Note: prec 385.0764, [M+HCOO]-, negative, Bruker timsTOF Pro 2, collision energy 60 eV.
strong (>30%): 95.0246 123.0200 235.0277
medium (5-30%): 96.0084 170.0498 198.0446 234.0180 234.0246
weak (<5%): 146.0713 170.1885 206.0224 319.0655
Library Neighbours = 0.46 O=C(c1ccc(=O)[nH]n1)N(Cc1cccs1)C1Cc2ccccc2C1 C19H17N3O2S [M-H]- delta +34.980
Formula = C16H15ClF2N2O2
Smiles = O=C(Cc1coc(-c2ccc(Cl)cc2)n1)NC1CCC(F)(F)C1
